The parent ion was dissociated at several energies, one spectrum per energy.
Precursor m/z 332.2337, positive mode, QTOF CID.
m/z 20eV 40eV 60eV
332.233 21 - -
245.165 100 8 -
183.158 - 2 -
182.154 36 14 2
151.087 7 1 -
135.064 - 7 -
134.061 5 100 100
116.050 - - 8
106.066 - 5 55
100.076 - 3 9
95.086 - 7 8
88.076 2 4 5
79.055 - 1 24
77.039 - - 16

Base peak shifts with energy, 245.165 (C15H21N2O+) first, then 134.061 (C8H8NO+) at the top of the ramp.
ADDUCT	[M+H]+
FRAGMENTS	245.165 C15H21N2O+, 182.154 C11H20NO+, 134.061 C8H8NO+, 106.066 C7H8N+, 79.055 C6H7+, 77.039 C6H5+
FORMULA	C19H29N3O2
SMILES	NC(=O)c1cccc(CNCC2(N3CCOCC3)CCCCC2)c1
NAME	3-[({[1-(morpholin-4-yl)cyclohexyl]methyl}amino)methyl]benzamide
